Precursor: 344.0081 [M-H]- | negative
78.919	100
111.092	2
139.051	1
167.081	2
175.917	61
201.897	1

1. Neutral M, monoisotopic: 345.0147
2. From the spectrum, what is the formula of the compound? C12H16BrN3O2S
3. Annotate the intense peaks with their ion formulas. 175.917 C4H3BrNS-; 78.919 Br-
4. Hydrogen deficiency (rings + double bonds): 6
5. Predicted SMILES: c1(Br)cscc1NC(=O)NC1CCCN(CC)C1=O
6. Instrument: Bruker timsTOF Pro 2
7. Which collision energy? 40 eV
8. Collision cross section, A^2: 170.8
